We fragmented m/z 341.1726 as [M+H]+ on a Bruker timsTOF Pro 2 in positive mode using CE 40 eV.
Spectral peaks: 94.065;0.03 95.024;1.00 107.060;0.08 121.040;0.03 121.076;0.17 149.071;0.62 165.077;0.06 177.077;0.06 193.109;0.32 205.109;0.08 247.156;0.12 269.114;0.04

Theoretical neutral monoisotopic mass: 340.1648
Assign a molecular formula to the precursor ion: C17H21N6O2+
Which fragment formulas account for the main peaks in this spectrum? 269.114 C13H13N6O+, 193.109 C9H13N4O+, 177.077 C8H9N4O+, 165.077 C7H9N4O+, 149.071 C8H9N2O+, 121.076 C7H9N2+, 107.060 C6H7N2+, 95.024 C4H3N2O+
Annotation, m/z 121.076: C7H9N2+
Name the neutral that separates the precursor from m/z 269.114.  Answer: C4H8O
Proposed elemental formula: C17H20N6O2
Calc. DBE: 11
Substructure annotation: amide; pyridine; pyrazole
SMILES: CCn1c(C)cc2[nH]nc(NC(=O)c3ccnn3C3CCC3)c2c1=O
